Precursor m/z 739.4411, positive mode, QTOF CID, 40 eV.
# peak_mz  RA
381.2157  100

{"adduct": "[2M+Na]+", "formula": "C21H30N2O3"}
